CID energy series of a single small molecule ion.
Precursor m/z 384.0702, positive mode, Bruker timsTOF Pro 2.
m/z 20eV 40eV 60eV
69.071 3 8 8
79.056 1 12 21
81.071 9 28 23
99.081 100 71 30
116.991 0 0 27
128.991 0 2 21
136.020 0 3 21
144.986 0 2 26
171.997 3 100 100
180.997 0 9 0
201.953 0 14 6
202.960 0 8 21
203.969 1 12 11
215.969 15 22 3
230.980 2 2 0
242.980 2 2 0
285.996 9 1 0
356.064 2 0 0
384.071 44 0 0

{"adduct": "[M+H]+", "fragments": "215.969 C8H4ClFNOS+, 203.969 C7H4ClFNOS+, 201.953 C7H2ClFNOS+, 136.020 C7H3FNO+, 99.081 C6H11O+, 81.071 C6H9+", "formula": "C15H15ClFN5O2S", "smiles": "Fc1cc(Cl)c2oc(SCc3nnnn3CC3CCOCC3)nc2c1", "name": "7-chloro-5-fluoro-2-[({1-[(oxan-4-yl)methyl]-1H-1,2,3,4-tetrazol-5-yl}methyl)sulfanyl]-1,3-benzoxazole"}
